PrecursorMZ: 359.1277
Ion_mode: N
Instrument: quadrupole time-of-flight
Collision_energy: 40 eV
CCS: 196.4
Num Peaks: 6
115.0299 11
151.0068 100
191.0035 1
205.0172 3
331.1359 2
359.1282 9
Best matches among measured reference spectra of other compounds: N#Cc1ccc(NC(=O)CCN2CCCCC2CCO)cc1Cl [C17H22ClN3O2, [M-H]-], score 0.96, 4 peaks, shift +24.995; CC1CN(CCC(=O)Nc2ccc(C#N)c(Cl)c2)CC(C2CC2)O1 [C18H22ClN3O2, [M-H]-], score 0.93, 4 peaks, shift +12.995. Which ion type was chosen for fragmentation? [M-H]-. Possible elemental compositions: C18H21ClN4O2 (-0.9 ppm), C14H30FO3PS2 (-2.3 ppm), C16H25O7P (+3.3 ppm), C14H25N4O3PS (-9.8 ppm); 92 CHNOPSFCl formulas within 10 ppm. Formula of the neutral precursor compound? C18H21ClN4O2. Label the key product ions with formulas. 205.0172 C10H6ClN2O-; 151.0068 C7H4ClN2-; 115.0299 C7H3N2-. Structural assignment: N#Cc1ccc(NC(=O)CCN2CC(=O)NC3CCCCC32)cc1Cl.
